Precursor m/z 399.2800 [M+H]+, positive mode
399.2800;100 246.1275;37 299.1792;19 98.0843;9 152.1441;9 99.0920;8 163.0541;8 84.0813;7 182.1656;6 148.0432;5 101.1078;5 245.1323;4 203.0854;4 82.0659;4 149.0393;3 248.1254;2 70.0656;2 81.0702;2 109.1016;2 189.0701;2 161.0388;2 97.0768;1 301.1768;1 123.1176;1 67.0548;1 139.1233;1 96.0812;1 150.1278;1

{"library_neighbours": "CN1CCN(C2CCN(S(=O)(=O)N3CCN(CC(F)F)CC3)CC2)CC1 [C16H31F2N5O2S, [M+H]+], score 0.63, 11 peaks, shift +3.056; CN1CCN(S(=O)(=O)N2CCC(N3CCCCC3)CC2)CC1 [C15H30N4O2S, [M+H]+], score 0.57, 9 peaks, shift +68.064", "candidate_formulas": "C20H38N4O2S (+3.0 ppm), C19H40ClFN2O3 (+4.0 ppm), C23H40FO2P (-5.7 ppm); 33 CHNOPSFCl formulas within 10 ppm", "formula": "C20H38N4O2S", "fragments": "299.1792 C15H27N2O2S+, 152.1441 C10H18N+, 99.0920 C5H11N2+, 98.0843 C5H10N2+, 84.0813 C5H10N+", "diagnostic_ions": "84.0813 = tetrahydropyridinium (piperidine type)", "groups": "tertiary amine; sulfonamide; piperidine; piperazine", "smiles": "CN1CCN(C2CCN(S(=O)(=O)N3CCC4(CCCCC4)CC3)CC2)CC1", "instrument": "Bruker timsTOF Pro 2", "collision_energy": "stepped 20/40/60 eV", "ccs": "198.8"}
